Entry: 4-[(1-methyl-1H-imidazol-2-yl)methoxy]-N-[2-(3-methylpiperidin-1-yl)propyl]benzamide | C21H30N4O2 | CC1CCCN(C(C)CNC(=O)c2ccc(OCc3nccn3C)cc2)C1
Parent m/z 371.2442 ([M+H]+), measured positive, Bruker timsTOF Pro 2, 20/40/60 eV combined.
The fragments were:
95.061: 0.89
187.087: 0.19
215.082: 0.55
272.140: 0.63
371.245: 1.00
CCS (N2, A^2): 201.7
